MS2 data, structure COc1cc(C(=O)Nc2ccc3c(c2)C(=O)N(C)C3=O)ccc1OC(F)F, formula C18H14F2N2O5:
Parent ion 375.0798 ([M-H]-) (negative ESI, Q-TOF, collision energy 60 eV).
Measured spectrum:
s, over 30%: m/z 90.0111 108.0217 118.0059 138.0122 [C7H3FO2-] 158.0180 [C7H4F2O2-] 175.0513 [C9H7N2O2-] 309.0516 [C16H9N2O5-]
m, 5 to 30%: m/z 89.0035 92.0270 [C6H4O-] 105.0214 110.0174 176.0352 [C9H6NO3-] 201.0310 [C10H5N2O3-] 266.0462 [C15H8NO4-] 281.0560 [C15H9N2O4-] 291.0401 [C16H7N2O4-]
CCS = 188.9
